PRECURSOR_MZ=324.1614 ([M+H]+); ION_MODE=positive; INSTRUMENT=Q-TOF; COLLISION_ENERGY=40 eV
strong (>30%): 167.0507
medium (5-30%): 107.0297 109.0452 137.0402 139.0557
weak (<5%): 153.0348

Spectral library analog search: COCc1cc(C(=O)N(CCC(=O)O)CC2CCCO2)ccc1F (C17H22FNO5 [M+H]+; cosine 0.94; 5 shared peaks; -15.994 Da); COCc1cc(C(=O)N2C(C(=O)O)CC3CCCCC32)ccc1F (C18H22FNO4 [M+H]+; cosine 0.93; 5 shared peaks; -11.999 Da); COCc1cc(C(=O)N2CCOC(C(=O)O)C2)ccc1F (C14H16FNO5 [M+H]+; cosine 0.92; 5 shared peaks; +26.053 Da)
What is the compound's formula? C17H22FNO4
Formula, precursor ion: C17H23FNO4+
Assign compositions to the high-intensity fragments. 167.0507 C9H8FO2+; 139.0557 C8H8FO+; 137.0402 C8H6FO+; 109.0452 C7H6F+; 107.0297 C7H4F+
Which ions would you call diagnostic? 109.0452 = fluorobenzyl
What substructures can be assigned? carboxylic acid; amide; methoxy; benzene ring; piperidine; aryl fluoride
Can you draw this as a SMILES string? COCc1cc(C(=O)N2CCCC(CCC(=O)O)C2)ccc1F
